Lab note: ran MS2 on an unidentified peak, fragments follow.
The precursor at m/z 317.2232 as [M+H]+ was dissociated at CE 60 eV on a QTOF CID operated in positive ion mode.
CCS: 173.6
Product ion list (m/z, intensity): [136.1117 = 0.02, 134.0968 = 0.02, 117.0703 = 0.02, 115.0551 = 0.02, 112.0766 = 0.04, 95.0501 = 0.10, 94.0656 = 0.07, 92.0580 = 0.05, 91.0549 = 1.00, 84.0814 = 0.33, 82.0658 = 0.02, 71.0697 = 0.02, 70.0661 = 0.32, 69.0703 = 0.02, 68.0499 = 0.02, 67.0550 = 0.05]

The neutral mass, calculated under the [M+H]+ assumption, is 317.2232 - 1.0073 = 316.2159 Da.
12 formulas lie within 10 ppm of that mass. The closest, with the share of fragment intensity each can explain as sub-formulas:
C12H28N8S +0.5 ppm, 93%
C16H29FN2O3 -0.9 ppm, 97%
C19H28N2O2 +2.7 ppm, 99%
C12H25FN8O +7.6 ppm, 98%
C14H26F2N6 -8.8 ppm, 89%
Tie-break: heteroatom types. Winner C19H28N2O2 (+2.7 ppm, RDBE 7); runner-up C12H25FN8O needs more element kinds.
Assigned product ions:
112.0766 C6H10NO+, loss of C13H19NO
95.0501 C6H7O+, loss of C13H22N2O
94.0656 C6H8N+, loss of C13H21NO2
91.0549 C7H7+, loss of C12H22N2O2; benzyl/tropylium
84.0814 C5H10N+, loss of C14H19NO2
70.0661 C4H8N+, loss of C15H21NO2; pyrrolinium (proline/pyrrolidine immonium)
67.0550 C5H7+, loss of C14H22N2O2
Structural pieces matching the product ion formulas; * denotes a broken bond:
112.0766 *C(=O)C1CCCC1N
95.0501 *C(=O)C1CCCC1*
91.0549 *Cc1ccccc1
84.0814 *C1CCCC1N
This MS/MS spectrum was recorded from NC1CCCC1C(=O)N1CCC(OCCCc2ccccc2)C1, which has the formula C19H28N2O2.
